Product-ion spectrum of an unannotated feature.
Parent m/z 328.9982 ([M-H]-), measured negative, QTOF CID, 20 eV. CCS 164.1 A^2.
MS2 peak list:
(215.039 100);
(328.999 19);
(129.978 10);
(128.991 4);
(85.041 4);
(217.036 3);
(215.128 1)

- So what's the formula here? C10H10ClF3N2O3S
- Best-matching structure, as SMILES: O=C(NCCNS(=O)(=O)C(F)F)c1cccc(F)c1Cl
